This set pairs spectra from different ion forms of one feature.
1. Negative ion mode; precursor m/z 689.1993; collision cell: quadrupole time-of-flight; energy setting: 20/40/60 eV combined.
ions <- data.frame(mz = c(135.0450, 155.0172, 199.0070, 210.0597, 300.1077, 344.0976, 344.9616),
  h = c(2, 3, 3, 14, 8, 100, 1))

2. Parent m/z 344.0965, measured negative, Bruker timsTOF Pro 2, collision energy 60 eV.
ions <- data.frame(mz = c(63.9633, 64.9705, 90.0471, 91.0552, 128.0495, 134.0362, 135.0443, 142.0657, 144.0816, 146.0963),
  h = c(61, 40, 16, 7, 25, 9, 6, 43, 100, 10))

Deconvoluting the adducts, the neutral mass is 345.1033 from 689.1993 as [2M-H]-, 345.1038 from 344.0965 as [M-H]-.
formula: C18H19NO4S
fragments: from the [2M-H]- precursor, 344.0976 C18H18NO4S-, 210.0597 C10H12NO2S-
smiles: CC1CN(S(=O)(=O)Cc2cccc(C(=O)O)c2)Cc2ccccc21
name: 3-{[(4-methyl-1,2,3,4-tetrahydroisoquinolin-2-yl)sulfonyl]methyl}benzoic acid
